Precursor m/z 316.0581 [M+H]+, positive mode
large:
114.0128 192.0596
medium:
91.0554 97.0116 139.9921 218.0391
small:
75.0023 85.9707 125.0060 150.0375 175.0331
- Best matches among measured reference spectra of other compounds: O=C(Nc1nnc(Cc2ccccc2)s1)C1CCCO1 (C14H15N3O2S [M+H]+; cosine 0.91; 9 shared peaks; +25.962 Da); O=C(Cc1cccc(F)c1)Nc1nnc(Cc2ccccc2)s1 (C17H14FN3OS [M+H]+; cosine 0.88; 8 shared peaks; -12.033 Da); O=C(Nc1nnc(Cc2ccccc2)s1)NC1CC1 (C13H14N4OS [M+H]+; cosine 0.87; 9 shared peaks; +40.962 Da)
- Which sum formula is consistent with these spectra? C15H13N3OS2
- What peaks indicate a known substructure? 91.0554 = benzyl/tropylium
- Note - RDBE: 11
- Give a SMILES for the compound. O=C(Cc1cccs1)Nc1nnc(Cc2ccccc2)s1
- Which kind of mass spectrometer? Bruker timsTOF Pro 2
- Which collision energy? 40 eV
- CCS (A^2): 174.4
